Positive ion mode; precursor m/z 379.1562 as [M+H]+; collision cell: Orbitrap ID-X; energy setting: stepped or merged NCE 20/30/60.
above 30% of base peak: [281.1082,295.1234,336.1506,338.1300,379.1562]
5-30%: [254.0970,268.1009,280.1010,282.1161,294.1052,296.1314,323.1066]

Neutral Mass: 378.1481
Precursor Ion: C24H19N4O+
Formula: C24H18N4O
Rdbe: 18
Groups: lactam; nitrile; benzene ring; indole
Smiles: Cn1c2ccccc2c2c3c(c4c5ccccc5n(CCC#N)c4c21)CNC3=O
